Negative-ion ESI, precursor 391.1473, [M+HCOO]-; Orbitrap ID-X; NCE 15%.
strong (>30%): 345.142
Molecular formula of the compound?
C19H20F2N2O2
Rings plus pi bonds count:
10
Which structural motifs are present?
amide; benzene ring; aryl fluoride
Candidate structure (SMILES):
CC(C)(CNC(=O)c1cccc(F)c1)CNC(=O)c1cccc(F)c1
